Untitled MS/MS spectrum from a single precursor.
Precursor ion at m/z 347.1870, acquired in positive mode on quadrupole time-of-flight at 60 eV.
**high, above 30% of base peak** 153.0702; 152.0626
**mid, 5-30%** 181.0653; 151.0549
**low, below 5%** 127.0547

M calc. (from [M+H]+): 347.1870 - 1.0073 = 346.1797 Da
Exam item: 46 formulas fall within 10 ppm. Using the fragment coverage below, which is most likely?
C21H22N4O +1.0 ppm, 100%
C18H23FN4O2 -2.3 ppm, 100%
C19H27N2O2P -3.7 ppm, 100%
C18H26N4OS -8.7 ppm, 100%
Coverage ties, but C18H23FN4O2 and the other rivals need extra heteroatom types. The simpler C21H22N4O is right (+1.0 ppm; RDBE 13).
Interpreting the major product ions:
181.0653 C13H9O+, loss of C8H14N4
153.0702 C12H9+, loss of C9H14N4O
152.0626 C12H8+, loss of C9H15N4O
151.0549 C12H7+, loss of C9H16N4O
Each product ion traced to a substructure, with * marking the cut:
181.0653 *C(=O)c1ccc(-c2ccccc2)cc1
153.0702 *c1ccc(-c2ccccc2)cc1
152.0626 *c1ccc(-c2ccccc2)cc1
151.0549 *c1ccc(-c2ccccc2)cc1
Output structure c1(-c2ccc(C(=O)N3CCN(c4nccn4C)CC3)cc2)ccccc1, formula C21H22N4O.
